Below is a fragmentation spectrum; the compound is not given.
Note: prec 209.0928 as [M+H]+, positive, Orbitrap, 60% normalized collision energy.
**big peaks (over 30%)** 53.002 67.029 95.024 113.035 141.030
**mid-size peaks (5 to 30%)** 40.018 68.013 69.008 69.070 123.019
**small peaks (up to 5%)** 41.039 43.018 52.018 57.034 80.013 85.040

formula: C10H12N2O3
smiles: O=C(O)c1ccc(OC2CCCC2)nn1
